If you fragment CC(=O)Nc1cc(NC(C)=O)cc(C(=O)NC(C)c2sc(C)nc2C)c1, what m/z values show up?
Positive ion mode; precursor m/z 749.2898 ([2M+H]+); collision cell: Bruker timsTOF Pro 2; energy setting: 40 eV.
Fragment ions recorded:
Major (> 30 %): [140.053 [C7H10NS+]]
Moderate (5–30 %): [114.039 [C5H8NS+], 236.107]
Minor (≤ 5 %): [219.070]
CCS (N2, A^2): 262.3
